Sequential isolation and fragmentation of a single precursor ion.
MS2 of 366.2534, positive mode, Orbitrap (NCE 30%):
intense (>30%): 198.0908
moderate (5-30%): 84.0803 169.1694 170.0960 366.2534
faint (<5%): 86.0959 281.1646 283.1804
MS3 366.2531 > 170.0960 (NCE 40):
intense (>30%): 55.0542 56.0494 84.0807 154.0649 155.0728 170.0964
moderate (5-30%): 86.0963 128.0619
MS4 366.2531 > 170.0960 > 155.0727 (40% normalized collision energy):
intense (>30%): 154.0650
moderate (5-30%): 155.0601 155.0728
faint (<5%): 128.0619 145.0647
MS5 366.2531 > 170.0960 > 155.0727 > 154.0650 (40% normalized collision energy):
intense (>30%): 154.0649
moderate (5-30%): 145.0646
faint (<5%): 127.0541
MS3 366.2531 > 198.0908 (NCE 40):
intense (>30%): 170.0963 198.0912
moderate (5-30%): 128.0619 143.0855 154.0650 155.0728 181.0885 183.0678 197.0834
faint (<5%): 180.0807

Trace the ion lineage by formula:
C23H32N3O+ -(C11H20N2O)-> C12H12N+ -(CH3)-> C11H9N+ -(H)-> C11H8N+
C23H32N3O+ -(C10H20N2)-> C13H12NO+
Question: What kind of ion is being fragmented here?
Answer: [M+H]+
Question: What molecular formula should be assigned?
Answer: C23H31N3O
Question: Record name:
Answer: 1-{[1,4'-BIPIPERIDIN]-1'-YL}-2-[1-(4-METHYLPHENYL)-1H-PYRROL-2-YL]ETHAN-1-ONE
Question: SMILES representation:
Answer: Cc1ccc(-n2cccc2CC(=O)N2CCC(N3CCCCC3)CC2)cc1
